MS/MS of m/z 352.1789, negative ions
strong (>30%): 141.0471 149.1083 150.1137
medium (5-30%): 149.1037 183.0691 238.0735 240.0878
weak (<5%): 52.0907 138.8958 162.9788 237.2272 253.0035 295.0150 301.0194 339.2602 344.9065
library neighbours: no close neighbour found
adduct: [M-H]-
neutral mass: 353.1852
formula: C19H23N5O2
fragments: 240.0878 C12H10N5O-, 238.0735 C12H8N5O-, 183.0691 C10H7N4-
name: 6-[(2-cyclohexyl-2-hydroxyethyl)amino]-1-phenyl-1H,4H,5H-pyrazolo[3,4-d]pyrimidin-4-one
smiles: c1cccc(-n2ncc3c(=O)[nH]c(NCC(O)C4CCCCC4)nc32)c1
instrument: Bruker timsTOF Pro 2
collision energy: 60 eV
ccs: 197.5
